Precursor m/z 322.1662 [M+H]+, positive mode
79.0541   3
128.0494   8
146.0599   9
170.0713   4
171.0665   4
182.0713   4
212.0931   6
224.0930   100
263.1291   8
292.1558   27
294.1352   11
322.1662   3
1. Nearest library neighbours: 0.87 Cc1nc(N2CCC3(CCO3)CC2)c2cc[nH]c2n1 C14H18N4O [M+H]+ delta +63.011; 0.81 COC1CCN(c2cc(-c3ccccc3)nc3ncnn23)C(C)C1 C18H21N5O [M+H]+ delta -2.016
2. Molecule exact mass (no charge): 321.1590
3. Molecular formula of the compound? C18H19N5O
4. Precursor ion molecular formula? C18H20N5O+
5. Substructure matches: benzene ring, piperidine, pyrimidine
6. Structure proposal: c1ccc(-c2cc(N3CCC4(CCO4)CC3)n3ncnc3n2)cc1
7. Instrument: Orbitrap ID-X
8. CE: 60% (normalized)
